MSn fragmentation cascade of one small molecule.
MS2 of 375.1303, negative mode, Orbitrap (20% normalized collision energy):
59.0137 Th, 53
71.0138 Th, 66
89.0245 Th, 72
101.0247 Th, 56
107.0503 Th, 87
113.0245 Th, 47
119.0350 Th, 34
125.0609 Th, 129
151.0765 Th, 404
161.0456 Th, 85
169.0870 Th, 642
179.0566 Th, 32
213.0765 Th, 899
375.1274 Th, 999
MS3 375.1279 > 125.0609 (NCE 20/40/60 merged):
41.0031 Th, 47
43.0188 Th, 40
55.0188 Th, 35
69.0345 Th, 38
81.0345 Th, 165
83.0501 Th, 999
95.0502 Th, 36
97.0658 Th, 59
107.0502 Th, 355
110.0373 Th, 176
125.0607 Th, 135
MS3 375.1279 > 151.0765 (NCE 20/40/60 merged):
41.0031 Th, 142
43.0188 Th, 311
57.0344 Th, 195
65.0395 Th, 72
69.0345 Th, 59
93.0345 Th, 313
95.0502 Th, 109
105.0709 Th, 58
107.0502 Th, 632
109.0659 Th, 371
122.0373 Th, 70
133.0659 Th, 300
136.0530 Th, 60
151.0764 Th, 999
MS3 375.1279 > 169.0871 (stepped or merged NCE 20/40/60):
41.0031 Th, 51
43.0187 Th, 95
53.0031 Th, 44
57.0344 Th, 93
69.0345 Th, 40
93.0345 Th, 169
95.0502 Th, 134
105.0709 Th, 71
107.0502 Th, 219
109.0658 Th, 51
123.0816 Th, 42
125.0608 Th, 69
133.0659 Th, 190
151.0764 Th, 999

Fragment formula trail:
C16H23O10- -(C9H14O8)-> C7H9O2-
C16H23O10- -(C7H12O8)-> C9H11O2-
C16H23O10- -(C7H10O7)-> C9H13O3-
Q: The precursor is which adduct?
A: [M-H]-
Q: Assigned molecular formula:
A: C16H24O10
Q: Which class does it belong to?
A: Prenol lipids / Terpene glycosides
Q: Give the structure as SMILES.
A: CC1(O)CCC2C(C(=O)O)=COC(OC3OC(CO)C(O)C(O)C3O)C21
Q: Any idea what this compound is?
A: Mussaenosidic acid
